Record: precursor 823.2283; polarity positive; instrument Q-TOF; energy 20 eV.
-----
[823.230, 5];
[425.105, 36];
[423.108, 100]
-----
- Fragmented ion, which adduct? [2M+Na]+
- Give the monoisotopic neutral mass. 400.1190
- Anyone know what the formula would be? C21H21ClN2O4
